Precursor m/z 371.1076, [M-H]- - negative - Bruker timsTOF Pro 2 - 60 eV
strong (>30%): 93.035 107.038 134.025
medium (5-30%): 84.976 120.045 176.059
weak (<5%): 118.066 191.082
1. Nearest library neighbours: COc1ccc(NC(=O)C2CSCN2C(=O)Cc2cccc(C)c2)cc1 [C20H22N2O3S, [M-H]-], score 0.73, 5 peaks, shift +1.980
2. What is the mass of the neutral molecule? 372.1144
3. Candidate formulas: C19H20N2O4S (+1.3 ppm), C17H22FO6P (+2.9 ppm), C16H18F6O3 (-3.1 ppm), C13H22ClF5O4 (+5.9 ppm), C18H23Cl2FN2O (-6.1 ppm); 127 CHNOPSFCl formulas within 10 ppm
4. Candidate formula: C19H20N2O4S
5. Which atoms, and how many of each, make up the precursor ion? C19H19N2O4S-
6. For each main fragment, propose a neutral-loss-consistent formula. 191.082 C10H11N2O2-, 176.059 C9H8N2O2-, 134.025 C7H4NO2-, 120.045 C7H6NO-, 118.066 C8H8N-, 107.038 C6H5NO-, 93.035 C6H5O-, 84.976 C3HOS-
7. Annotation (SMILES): COc1ccc(NC(=O)C2CSCN2C(=O)COc2ccccc2)cc1
8. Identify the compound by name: N-(4-methoxyphenyl)-3-(2-phenoxyacetyl)-1,3-thiazolidine-4-carboxamide
